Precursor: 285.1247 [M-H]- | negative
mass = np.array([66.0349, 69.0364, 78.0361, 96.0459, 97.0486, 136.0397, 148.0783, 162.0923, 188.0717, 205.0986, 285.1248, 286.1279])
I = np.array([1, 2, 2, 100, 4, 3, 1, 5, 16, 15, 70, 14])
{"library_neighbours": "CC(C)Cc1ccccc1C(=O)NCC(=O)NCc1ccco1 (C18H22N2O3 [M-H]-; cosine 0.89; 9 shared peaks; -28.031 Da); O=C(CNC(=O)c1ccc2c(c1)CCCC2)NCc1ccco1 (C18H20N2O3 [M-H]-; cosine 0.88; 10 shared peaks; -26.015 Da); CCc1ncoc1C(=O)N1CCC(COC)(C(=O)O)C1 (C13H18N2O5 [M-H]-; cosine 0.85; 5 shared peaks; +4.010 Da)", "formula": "C16H18N2O3", "fragments": "205.0986 C11H13N2O2-, 188.0717 C11H10NO2-, 162.0923 C10H12NO-, 96.0459 C5H6NO-", "smiles": "C(=O)(NCC(=O)NCc1ccco1)c1ccc(C)cc1C", "instrument": "Bruker timsTOF Pro 2", "collision_energy": "20 eV", "ccs": "173.5"}
